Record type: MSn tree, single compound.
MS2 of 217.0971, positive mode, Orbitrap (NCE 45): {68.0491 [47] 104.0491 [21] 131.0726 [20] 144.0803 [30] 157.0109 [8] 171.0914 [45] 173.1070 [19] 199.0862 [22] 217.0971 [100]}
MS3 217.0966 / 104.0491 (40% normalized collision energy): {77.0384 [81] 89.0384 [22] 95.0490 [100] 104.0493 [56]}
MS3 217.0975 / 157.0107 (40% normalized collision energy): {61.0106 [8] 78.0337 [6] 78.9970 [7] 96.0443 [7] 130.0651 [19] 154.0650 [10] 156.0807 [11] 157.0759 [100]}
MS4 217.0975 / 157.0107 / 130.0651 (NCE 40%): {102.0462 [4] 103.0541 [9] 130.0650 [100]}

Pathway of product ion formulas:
C12H13N2O2+, minus C5H7NO2 gives C7H6N+
{"adduct": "[M+H]+", "formula": "C12H12N2O2", "smiles": "Cc1cc(C(=O)O)c(C)n1-c1ccccn1"}
